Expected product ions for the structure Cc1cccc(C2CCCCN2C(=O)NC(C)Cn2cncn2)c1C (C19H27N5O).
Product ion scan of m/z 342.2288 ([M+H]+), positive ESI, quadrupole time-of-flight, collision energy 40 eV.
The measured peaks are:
peakList = {133.066: 100, 273.197: (95, "C17H25N2O+"), 119.086: (26, "C9H11+"), 173.133: (16, "C13H17+"), 105.071: (15, "C8H9+"), 145.102: (14, "C11H13+"), 216.139: (12, "C14H18NO+"), 127.099: (9, "C5H11N4+"), 113.072: (7, "C5H9N2O+"), 101.072: (6, "C4H9N2O+"), 158.110: (6, "C12H14+"), 131.086: (4, "C10H11+"), 153.078: (4, "C6H9N4O+"), 190.160: (3, "C13H20N+"), 198.128: (2, "C14H16N+"), 188.144: (2, "C13H18N+")}
Collision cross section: 179.2
